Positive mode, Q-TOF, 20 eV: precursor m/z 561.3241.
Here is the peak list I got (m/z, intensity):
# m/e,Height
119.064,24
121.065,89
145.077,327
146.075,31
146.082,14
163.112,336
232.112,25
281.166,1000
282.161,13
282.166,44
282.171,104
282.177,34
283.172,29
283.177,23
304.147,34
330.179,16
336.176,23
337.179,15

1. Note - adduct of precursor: [2M+H]+
2. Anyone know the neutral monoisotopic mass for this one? 280.1587
3. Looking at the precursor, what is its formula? C30H43F2N4O4+
4. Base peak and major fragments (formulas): 281.166 C15H22FN2O2+; 163.112 C11H15O+; 145.077 C6H10FN2O+; 121.065 C8H9O+
5. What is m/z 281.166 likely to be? C15H22FN2O2+
6. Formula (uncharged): C15H21FN2O2
7. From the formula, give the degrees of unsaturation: 6
8. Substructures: urea, benzene ring
9. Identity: 3-fluoro-N-{1-[4-(propan-2-yloxy)phenyl]ethyl}azetidine-1-carboxamide
10. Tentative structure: c1(OC(C)C)ccc(C(C)NC(=O)N2CC(F)C2)cc1
